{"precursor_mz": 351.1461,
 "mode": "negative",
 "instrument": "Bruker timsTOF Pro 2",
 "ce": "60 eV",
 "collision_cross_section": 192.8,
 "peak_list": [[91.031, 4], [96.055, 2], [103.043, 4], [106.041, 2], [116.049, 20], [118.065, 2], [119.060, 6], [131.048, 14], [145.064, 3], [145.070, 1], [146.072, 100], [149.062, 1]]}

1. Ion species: [M-H]-
2. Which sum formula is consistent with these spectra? C19H20N4O3
3. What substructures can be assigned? carboxylic acid, amide, benzene ring, pyrazole, pyrimidine
4. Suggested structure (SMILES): Cc1cc2ncc(C(=O)NCC(Cc3ccccc3)C(=O)O)c(C)n2n1
5. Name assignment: 2-benzyl-3-({2,7-dimethylpyrazolo[1,5-a]pyrimidin-6-yl}formamido)propanoic acid
